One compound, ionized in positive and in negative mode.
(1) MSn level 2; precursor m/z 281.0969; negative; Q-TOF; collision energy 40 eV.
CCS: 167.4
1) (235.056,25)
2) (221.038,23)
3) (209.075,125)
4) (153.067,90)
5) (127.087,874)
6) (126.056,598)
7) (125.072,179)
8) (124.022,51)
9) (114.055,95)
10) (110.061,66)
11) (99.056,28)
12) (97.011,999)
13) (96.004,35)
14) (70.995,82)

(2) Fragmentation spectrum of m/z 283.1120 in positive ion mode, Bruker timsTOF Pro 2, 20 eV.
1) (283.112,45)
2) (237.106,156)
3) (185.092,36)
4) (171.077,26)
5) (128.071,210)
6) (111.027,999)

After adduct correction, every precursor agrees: 282.1042 from 281.0969 as [M-H]-; 282.1047 from 283.1120 as [M+H]+.
- Give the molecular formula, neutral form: C13H18N2O3S
- Write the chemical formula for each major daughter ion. from the [M-H]- precursor, 209.075 C10H13N2OS-, 127.087 C6H11N2O-, 126.056 C6H8NO2-, 125.072 C6H9N2O-, 97.011 C5H5S-
- Suggested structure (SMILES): Cc1ccsc1CNC(=O)CN1CCCC1C(=O)O
